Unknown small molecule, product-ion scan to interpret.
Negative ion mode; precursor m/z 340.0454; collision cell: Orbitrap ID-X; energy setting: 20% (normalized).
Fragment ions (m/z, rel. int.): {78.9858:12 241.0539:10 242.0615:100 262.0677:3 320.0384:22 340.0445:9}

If [M-H]- is correct, the neutral compound is 340.0454 + 1.0073 = 341.0527 Da.
Formula: C15H13F2NO4S, -1.9 ppm, RDBE 9 (one of 53 candidates at 5 ppm).
Peak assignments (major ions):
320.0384 C15H11FNO4S-, loss of hydrogen fluoride (FH)
242.0615 C14H9FNO2-, loss of CH3FO2S
241.0539 C14H8FNO2-, loss of CH4FO2S
78.9858 CH3O2S-, loss of C14H9F2NO2
The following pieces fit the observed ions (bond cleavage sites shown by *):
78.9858 *S(C)(=O)=O
Taken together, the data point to CC(=O)c1ccc(NS(C)(=O)=O)c(Oc2ccc(F)cc2F)c1 (C15H13F2NO4S).
Superclass/class: Diphenylethers
